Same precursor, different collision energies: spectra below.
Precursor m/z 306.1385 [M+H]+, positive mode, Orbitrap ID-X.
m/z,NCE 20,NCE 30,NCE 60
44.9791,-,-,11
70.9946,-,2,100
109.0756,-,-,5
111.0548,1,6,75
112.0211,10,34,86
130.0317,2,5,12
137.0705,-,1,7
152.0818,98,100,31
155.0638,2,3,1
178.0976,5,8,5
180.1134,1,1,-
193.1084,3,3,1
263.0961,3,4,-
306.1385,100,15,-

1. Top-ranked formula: C14H19N5OS
2. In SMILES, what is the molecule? COc1cc(N2CCN(Cc3csc(C)n3)CC2)ncn1
3. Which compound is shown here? 4-methoxy-6-{4-[(2-methyl-1,3-thiazol-4-yl)methyl]piperazin-1-yl}pyrimidine
